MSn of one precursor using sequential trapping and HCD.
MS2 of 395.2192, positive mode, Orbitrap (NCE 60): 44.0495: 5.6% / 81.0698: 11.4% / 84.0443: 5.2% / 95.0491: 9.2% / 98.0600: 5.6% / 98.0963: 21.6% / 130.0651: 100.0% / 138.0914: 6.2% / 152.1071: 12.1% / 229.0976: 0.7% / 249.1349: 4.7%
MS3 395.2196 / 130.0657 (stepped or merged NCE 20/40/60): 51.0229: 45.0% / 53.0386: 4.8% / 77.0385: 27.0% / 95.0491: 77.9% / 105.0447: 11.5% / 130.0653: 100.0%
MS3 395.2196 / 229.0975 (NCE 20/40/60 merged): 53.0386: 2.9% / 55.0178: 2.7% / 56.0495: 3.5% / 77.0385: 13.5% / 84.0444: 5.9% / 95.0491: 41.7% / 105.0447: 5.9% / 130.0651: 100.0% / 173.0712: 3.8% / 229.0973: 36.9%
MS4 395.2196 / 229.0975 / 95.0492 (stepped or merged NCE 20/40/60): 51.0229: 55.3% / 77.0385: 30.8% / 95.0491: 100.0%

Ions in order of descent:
C21H27N6O2+, minus C12H19N5O2 gives C9H8N+
C21H27N6O2+, minus C8H14N4 gives C13H13N2O2+, minus C7H6N2O gives C6H7O+
adduct: [M+H]+
formula: C21H26N6O2
smiles: O=C(CCC(=O)N1CCC(c2ccccc2)=N1)N1CCCC(Cn2ccnn2)C1
